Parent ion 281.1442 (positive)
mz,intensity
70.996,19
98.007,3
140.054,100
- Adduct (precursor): [M+H]+
- Formula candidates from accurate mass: C11H25N2O2PS (-1.8 ppm), C12H25ClN2OS (-2.5 ppm), C13H20N4OS (+4.1 ppm); 19 CHNOPSFCl formulas within 10 ppm
- Elemental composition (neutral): C13H20N4OS
- Assigned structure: s1cc(CNc2nnc(CC(C)C)o2)nc1C(C)C
- MS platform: Bruker timsTOF Pro 2
- Energy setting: 40 eV
